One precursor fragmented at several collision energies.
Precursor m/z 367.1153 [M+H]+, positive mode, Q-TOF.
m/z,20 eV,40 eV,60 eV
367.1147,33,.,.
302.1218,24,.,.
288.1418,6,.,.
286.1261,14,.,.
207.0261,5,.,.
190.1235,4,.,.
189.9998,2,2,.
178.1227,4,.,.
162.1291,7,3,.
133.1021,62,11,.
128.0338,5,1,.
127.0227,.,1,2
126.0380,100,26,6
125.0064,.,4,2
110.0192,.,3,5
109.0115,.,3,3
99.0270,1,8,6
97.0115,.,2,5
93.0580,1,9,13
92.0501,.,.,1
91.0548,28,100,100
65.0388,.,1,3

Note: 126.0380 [C6H8NS+] is the top peak at low CE, replaced by 91.0548 [C7H7+] once the energy is high.
1. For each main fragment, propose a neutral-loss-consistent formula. 286.1261 C17H20NOS+; 133.1021 C10H13+; 126.0380 C6H8NS+; 93.0580 C6H7N+; 91.0548 C7H7+
2. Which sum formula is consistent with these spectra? C17H22N2O3S2
3. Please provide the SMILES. CCCC(C(=O)NCCc1ccc(S(N)(=O)=O)s1)c1ccccc1
